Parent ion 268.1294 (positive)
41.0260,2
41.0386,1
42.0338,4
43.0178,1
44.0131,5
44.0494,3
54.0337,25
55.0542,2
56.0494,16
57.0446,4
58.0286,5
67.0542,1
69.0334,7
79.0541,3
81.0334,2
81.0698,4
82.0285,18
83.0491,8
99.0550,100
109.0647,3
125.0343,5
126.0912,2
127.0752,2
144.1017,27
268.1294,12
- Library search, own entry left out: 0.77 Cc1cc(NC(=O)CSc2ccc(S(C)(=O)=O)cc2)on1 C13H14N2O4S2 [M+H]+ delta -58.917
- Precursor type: [M+H]+
- Candidate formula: C12H17N3O4
- Formula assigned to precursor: C12H18N3O4+
- Which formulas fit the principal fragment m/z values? 144.1017 C7H14NO2+, 99.0550 C4H7N2O+, 82.0285 C4H4NO+, 56.0494 C3H6N+, 54.0337 C3H4N+
- Tentative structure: C1C(CNC(=O)Nc2cc(C)no2)OC2COCC12
- MS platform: Orbitrap ID-X, MSn scans merged into one pseudo-MS2
- Collision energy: stepped or merged NCE 15/20/40/60
